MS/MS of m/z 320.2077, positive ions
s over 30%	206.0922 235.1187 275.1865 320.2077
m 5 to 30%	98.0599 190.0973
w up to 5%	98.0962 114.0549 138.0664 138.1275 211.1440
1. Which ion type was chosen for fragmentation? [M+H]+
2. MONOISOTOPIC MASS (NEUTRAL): 319.2008
3. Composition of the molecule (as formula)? C16H25N5O2
4. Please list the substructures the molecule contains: amide, tertiary amine, piperidine, pyrimidine
5. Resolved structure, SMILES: Cc1cc(=O)nc(N2CCC(C(N)=O)(N3CCCCC3)CC2)[nH]1
6. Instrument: Orbitrap ID-X
7. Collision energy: NCE 20%
